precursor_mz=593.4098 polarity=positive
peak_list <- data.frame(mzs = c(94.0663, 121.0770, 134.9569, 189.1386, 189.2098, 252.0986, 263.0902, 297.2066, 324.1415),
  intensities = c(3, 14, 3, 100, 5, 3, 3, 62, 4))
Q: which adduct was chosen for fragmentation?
[2M+H]+
MONOISOTOPIC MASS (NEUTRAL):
296.2001
Candidate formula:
C18H24N4
Annotate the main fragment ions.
189.1386 C12H17N2+, 121.0770 C7H9N2+
Moieties:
secondary amine; pyridine; pyrazole
Structure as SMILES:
C1CCC(n2cc3c(n2)C(NCc2cccnc2)CCC3)C1
Instrument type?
Bruker timsTOF Pro 2
Which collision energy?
20/40/60 eV combined
CCS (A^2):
233.9
